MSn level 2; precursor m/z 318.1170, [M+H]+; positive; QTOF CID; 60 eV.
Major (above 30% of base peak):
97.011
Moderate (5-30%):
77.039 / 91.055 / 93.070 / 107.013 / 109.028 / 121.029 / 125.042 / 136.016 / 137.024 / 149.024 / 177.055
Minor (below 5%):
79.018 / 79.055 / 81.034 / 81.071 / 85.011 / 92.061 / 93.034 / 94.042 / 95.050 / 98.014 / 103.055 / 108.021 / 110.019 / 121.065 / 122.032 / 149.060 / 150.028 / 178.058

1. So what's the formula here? C17H19NO3S
2. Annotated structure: CC(Cc1ccsc1)NC(=O)c1ccc2c(c1)OCCCO2
